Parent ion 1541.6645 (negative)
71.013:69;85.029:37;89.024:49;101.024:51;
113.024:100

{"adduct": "[M-H]-", "neutral_mass": "1542.6726", "formula": "C70H110O37", "rdbe": "16", "class": "Prenol lipids / Terpene glycosides", "groups": "carboxylic acid, ester, aldehyde, alcohol, glycoside", "smiles": "C1(OC2OC(C(=O)O)C(O)C(OC3OCC(O)C(O)C3O)C2OC2OC(CO)C(O)C(O)C2O)CCC2(C)C(CCC3(C)C2CC=C2C4CC(C)(C)CCC4(C(=O)OC4OC(C)C(OC5OC(C)C(OC6OCC(O)C(O)C6O)C(O)C5O)C(O)C4OC4OC(CO)C(O)C(O)C4O)C(O)CC23C)C1(C)C=O", "instrument": "Orbitrap ID-X", "collision_energy": "NCE 45"}
